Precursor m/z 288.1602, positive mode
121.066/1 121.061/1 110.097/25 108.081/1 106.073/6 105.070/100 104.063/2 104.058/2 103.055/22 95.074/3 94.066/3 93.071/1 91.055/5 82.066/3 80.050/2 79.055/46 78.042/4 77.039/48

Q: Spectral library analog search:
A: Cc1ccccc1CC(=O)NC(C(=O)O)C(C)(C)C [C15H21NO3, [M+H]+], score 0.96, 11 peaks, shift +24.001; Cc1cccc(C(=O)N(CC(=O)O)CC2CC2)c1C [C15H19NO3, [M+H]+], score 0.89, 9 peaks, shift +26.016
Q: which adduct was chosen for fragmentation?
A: [M+H]+
Q: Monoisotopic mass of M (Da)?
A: 287.1521
Q: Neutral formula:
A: C17H21NO3
Q: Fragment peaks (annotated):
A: 105.070 C8H9+; 79.055 C6H7+; 77.039 C6H5+
Q: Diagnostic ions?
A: 91.055 = benzyl/tropylium; 77.039 = phenyl
Q: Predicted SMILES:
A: Cc1ccccc1CC(=O)N1CC2(CCCC2)C1C(=O)O
Q: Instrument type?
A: Bruker timsTOF Pro 2
Q: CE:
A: 60 eV
Q: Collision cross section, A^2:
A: 167.5
